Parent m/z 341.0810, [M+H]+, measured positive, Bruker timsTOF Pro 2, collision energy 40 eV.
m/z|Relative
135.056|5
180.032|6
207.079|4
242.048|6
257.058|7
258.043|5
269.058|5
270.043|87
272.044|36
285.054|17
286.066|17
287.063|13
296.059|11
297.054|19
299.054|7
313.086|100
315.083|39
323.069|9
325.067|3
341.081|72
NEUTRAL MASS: 340.0727
PRECURSOR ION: C17H14ClN4O2+
FRAGMENTS: 313.086 C16H14ClN4O+; 297.054 C15H10ClN4O+; 270.043 C14H9ClN3O+
NEUTRAL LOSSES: CO (carbon monoxide) to 313.086
FORMULA: C17H13ClN4O2
RDBE: 13
GROUPS: lactam; aniline nitrogen; benzene ring; pyrimidine; aryl chloride
SMILES: CC1Oc2ccc(Nc3ncnc4cc(Cl)ccc34)cc2NC1=O
